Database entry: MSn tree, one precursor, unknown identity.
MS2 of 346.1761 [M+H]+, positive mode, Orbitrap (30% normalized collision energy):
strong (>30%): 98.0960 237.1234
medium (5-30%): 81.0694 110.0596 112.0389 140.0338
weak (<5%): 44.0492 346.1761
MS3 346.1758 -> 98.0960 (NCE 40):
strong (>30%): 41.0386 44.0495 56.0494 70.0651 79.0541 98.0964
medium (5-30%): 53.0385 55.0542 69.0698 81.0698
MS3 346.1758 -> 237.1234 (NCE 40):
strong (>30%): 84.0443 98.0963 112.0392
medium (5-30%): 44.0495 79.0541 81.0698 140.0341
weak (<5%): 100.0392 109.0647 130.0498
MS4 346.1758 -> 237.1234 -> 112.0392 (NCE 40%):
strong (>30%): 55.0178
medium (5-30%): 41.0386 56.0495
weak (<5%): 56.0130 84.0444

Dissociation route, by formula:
C18H24N3O4+ -(C12H12N2O4)-> C6H12N+
C18H24N3O4+ -(C6H7NO)-> C12H17N2O3+ -(C7H11NO)-> C5H6NO2+
Which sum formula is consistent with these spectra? C18H23N3O4. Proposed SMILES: Cc1cc(OCC2CCCN(C(=O)CN3C(=O)CCC3=O)C2)ccn1.
